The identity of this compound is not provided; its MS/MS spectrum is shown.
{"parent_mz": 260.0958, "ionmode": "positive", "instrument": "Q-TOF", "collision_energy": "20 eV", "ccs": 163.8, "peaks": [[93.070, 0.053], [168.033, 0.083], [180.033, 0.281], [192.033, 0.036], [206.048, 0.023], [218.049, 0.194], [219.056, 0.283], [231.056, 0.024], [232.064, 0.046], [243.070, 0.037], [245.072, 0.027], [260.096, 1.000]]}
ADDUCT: [M+H-H2O]+
FORMULA: C14H16ClN3O
GROUPS: alcohol; aniline nitrogen; nitrile; pyridine; pyrrolidine; aryl chloride
SMILES: Cc1c(Cl)cnc(N2CCC(O)(C3CC3)C2)c1C#N
